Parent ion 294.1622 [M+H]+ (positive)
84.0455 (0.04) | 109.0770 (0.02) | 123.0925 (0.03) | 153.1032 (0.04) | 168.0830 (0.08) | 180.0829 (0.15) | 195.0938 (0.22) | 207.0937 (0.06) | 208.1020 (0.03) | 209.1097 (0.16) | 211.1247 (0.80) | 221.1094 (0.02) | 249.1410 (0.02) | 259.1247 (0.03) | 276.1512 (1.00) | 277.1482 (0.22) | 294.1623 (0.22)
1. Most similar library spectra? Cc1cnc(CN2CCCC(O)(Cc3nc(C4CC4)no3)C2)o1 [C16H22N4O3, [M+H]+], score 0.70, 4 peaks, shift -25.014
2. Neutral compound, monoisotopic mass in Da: 293.1540
3. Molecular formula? C15H20FN3O2
4. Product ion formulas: 276.1512 C15H19FN3O+; 211.1247 C11H16FN2O+; 209.1097 C11H14FN2O+; 195.0938 C10H12FN2O+; 180.0829 C10H11FNO+
5. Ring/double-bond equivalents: 7
6. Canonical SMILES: COc1cc(F)ccc1N1CCN(C(=O)C2(N)CC2)CC1
7. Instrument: Bruker timsTOF Pro 2
8. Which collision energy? 20 eV
9. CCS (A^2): 169.5
